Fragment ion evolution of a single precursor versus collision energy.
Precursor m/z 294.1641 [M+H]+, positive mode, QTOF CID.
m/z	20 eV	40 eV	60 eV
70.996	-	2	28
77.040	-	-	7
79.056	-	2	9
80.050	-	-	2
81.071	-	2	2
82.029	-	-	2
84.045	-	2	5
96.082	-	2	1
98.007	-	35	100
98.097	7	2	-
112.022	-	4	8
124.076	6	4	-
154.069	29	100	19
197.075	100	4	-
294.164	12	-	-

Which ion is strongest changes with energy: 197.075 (C9H13N2OS+) at the low end, 98.007 (C4H4NS+) at the high end.
1. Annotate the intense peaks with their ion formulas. 197.075 C9H13N2OS+, 154.069 C8H12NS+, 98.007 C4H4NS+
2. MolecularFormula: C15H23N3OS
3. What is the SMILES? C=CCN(CC=C)C(=O)NCc1csc(C(C)(C)C)n1
